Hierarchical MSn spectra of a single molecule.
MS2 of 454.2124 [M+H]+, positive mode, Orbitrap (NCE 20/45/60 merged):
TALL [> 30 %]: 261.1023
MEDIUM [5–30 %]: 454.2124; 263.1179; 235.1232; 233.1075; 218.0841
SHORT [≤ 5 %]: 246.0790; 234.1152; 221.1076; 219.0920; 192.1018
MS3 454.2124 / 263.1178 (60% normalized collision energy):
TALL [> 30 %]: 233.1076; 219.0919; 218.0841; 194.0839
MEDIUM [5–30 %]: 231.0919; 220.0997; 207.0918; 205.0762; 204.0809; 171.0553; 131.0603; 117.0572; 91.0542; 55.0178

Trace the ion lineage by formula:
C28H28N3O3+, minus C11H13NO2 gives C17H15N2O+
What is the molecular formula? C28H27N3O3. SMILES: COc1cc2c(cc1OC)CN(C(=O)C=Cc1c(-c3ccccc3)n(C)c3ncccc13)CC2. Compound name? SIS3 free base.
